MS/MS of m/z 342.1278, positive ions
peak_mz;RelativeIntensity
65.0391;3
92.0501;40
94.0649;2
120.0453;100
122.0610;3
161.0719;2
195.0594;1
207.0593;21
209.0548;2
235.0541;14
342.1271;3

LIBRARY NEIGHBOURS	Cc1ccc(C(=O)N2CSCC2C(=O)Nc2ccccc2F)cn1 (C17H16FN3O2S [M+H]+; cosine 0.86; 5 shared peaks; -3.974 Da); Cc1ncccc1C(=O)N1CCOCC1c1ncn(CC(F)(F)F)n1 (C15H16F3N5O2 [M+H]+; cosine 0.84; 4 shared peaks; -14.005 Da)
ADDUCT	[M+H]+
CANDIDATE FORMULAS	C18H19N3O2S (+2.1 ppm), C20H17F2NO2 (-6.5 ppm), C20H20ClNO2 (+6.6 ppm), C9H18F2N7O3P (+8.3 ppm), C11H20FN3O8 (-8.6 ppm); 65 CHNOPSFCl formulas within 10 ppm
FORMULA	C18H19N3O2S
FRAGMENTS	235.0541 C11H11N2O2S+; 207.0593 C10H11N2OS+; 122.0610 C7H8NO+; 120.0453 C7H6NO+; 92.0501 C6H6N+
SMILES	Cc1cccc(NC(=O)C2CSCN2C(=O)c2ccc(C)nc2)c1
INSTRUMENT	Bruker timsTOF Pro 2
COLLISION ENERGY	20/40/60 eV combined
CCS	180.9
